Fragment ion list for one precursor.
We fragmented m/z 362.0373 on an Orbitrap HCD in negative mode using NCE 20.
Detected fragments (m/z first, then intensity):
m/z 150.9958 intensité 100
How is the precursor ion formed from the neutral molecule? [M-H]-
Q: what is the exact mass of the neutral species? 363.0444
Neutral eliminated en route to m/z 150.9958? C8H9N3O2S
Candidate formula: C16H14ClN3O3S
Predicted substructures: amide; methoxy; benzene ring; thiophene; pyrimidine; aryl chloride
In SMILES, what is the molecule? COc1cc(Cl)ccc1C(=O)NCCn1cnc2ccsc2c1=O
